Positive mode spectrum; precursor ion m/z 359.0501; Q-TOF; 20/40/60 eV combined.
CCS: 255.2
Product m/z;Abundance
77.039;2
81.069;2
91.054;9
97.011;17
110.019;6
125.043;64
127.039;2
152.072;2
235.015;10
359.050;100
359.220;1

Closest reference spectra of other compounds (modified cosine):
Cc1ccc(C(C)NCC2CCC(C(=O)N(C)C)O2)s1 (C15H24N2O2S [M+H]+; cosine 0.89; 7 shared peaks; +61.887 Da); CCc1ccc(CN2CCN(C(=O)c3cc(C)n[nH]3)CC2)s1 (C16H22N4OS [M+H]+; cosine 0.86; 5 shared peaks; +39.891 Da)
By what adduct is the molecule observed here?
[M+Na]+
Determine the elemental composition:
C15H16N2O3S2
Which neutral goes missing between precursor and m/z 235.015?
C7H8S
Please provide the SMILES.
CCc1ccsc1CNS(=O)(=O)Cc1noc2ccccc12
